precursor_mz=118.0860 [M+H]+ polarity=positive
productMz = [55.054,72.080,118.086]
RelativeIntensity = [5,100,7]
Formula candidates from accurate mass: C5H11NO2 (-2.2 ppm). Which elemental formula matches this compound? C5H11NO2. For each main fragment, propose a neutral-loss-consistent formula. 72.080 C4H10N+, 55.054 C4H7+. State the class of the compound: Amino acids, peptides, and analogues. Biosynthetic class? Amino acids and Peptides / Small peptides. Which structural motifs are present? carboxylic acid; primary amine. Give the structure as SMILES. CC(C)C(N)C(=O)O. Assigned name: L-valine. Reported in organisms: Caenorhabditis elegans, Pisum sativum, Solanum lycopersicum, Punica granatum and others. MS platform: Orbitrap ID-X. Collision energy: 15% (normalized).
